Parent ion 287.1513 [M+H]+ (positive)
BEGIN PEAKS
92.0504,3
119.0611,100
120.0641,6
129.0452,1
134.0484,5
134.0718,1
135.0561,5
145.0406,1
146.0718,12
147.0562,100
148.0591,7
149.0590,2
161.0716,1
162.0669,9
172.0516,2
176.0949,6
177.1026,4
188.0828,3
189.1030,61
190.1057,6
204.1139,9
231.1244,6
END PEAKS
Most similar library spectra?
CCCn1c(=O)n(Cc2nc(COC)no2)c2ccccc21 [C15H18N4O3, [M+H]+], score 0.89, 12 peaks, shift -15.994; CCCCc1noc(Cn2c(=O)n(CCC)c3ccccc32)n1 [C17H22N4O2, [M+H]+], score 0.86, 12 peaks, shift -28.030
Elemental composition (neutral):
C15H18N4O2
double_bond_equivalents:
9
Key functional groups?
benzene ring; imidazole
Top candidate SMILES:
CCCn1c(=O)n(Cc2noc(CC)n2)c2ccccc21
Which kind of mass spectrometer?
Bruker timsTOF Pro 2
Collision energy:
40 eV
Collision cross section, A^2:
165.1
